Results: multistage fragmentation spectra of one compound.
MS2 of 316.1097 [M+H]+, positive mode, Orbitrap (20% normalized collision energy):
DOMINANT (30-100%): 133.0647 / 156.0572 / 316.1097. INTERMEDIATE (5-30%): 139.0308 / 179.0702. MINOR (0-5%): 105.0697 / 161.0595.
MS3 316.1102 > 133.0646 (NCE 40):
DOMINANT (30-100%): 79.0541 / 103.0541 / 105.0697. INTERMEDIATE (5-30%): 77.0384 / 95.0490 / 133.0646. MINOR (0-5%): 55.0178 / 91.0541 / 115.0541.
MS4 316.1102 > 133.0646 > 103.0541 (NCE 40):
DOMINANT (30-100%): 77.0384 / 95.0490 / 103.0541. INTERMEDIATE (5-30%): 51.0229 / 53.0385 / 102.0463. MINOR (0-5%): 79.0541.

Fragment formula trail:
C18H19ClNO2+ -(C9H10ClNO)-> C9H9O+ -(CH2O)-> C8H7+
formula	C18H18ClNO2
smiles	O=C(NCCc1cccc(Cl)c1)C1COc2ccccc2C1
